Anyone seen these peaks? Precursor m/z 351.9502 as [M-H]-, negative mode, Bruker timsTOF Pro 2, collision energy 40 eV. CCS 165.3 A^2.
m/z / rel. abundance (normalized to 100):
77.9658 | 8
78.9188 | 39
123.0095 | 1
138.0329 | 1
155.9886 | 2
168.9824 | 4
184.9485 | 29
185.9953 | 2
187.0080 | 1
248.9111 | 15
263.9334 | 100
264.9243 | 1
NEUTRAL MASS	352.9569
PRECURSOR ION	C10H11BrNO6S-
FRAGMENTS	263.9334 C7H7BrNO3S-, 78.9188 Br-, 77.9658 NO2S-
DIAGNOSTIC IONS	78.9188 = bromide
FORMULA	C10H12BrNO6S
RDBE	5
GROUPS	carboxylic acid, alcohol, methoxy, sulfonamide, benzene ring, aryl bromide
NAME	(2S)-3-(2-bromo-4-methoxybenzenesulfonamido)-2-hydroxypropanoic acid
SMILES	COc1ccc(S(=O)(=O)NCC(O)C(=O)O)c(Br)c1
